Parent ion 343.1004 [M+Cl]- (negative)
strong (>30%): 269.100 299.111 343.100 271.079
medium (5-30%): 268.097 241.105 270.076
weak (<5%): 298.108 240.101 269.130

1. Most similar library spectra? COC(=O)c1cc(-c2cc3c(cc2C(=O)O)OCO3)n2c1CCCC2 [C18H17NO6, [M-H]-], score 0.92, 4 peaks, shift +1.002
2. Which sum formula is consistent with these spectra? C14H20N4O2S
3. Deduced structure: CCOC(=O)C1=C(C)NC(=S)NC1c1cn(CC)nc1C
4. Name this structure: ethyl 4-(1-ethyl-3-methyl-1H-pyrazol-4-yl)-6-methyl-2-thioxo-1,2,3,4-tetrahydro-5-pyrimidinecarboxylate
5. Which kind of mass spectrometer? Orbitrap ID-X
6. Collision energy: NCE 20%
